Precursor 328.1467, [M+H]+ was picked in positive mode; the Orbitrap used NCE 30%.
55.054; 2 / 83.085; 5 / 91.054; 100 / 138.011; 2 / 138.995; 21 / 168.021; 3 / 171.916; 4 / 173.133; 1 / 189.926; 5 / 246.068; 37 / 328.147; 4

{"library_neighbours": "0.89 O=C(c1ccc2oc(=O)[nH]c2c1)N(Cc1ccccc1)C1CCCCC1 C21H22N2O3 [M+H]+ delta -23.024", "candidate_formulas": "C20H22ClNO (+1.3 ppm), C11H18FN9S (+1.3 ppm), C10H25N5O3S2 (-1.4 ppm), C12H26ClN3O3S (+3.3 ppm); 21 CHNOPSFCl formulas within 5 ppm", "formula": "C20H22ClNO", "rdbe": "10", "name": "FPS-ZM1", "smiles": "O=C(c1ccc(Cl)cc1)N(Cc1ccccc1)C1CCCCC1"}
